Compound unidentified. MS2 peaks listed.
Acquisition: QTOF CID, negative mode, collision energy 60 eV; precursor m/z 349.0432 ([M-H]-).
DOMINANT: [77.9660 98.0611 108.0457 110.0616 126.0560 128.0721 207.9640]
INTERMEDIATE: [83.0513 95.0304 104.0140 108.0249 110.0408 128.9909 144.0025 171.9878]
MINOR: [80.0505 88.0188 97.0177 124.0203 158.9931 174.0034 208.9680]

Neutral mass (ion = [M-H]-): 349.0432 + 1.0073 = 350.0505 Da.
The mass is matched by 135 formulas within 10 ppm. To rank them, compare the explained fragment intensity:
C10H10F3N6O3P +0.2 ppm, 100%
C13H16ClFN2O4S +0.4 ppm, 100%
C14H14N4O3S2 -0.7 ppm, 100%
Although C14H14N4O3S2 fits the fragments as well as C13H16ClFN2O4S does, the formula is C13H16ClFN2O4S (+0.4 ppm, RDBE 6).
Top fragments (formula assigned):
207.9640 C6H4ClFNO2S-, loss of C7H11NO2
128.0721 C6H10NO2-, loss of C7H5ClFNO2S
126.0560 C6H8NO2-, loss of C7H7ClFNO2S
110.0616 C6H8NO-, loss of C7H7ClFNO3S
108.0457 C6H6NO-, loss of C7H9ClFNO3S
98.0611 C5H8NO-, loss of C8H7ClFNO3S
77.9660 NO2S-, loss of C13H15ClFNO2
The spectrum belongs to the C13H16ClFN2O4S compound NC(=O)C1(CNS(=O)(=O)c2ccc(F)cc2Cl)CCOCC1.
